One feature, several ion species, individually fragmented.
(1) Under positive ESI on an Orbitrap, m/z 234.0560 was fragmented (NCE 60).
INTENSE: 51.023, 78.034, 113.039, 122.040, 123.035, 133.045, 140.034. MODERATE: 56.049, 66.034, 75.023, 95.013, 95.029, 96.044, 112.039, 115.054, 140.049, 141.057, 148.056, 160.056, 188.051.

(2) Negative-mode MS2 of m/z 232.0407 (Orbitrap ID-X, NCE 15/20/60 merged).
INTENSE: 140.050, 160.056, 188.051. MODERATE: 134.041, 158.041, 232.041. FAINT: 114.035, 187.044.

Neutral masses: 233.0487 from 234.0560 as [M+H]+, 233.0480 from 232.0407 as [M-H]-.
{"formula": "C12H8FNO3", "fragments": "from the [M-H]- precursor, 188.051 C11H7FNO-, 160.056 C10H7FN-, 158.041 C10H5FN-, 140.050 C10H6N-", "smiles": "O=C(O)c1ccc(=O)n(-c2cccc(F)c2)c1"}
